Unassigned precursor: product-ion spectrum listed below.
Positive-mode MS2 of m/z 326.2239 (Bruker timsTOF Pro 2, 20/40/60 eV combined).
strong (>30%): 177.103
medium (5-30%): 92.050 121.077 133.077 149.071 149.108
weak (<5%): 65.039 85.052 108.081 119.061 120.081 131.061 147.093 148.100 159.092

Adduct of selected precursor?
[M+H]+
What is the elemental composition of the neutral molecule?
C20H27N3O
SMILES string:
Cc1ccccc1CC(C)NCc1cccnc1N1CCOCC1
